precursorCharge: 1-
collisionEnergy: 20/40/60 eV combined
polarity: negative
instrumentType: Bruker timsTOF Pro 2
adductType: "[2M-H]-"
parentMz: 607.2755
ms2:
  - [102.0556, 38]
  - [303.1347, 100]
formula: C16H20N2O4
precursor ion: C32H39N4O8-
fragments: 303.1347 C16H19N2O4-, 102.0556 C4H8NO2-
groups: carboxylic acid; amide; lactam; benzene ring
smiles: OC(=O)C(C)(C)NC(=O)Cc1ccc(N2CCCC2=O)cc1
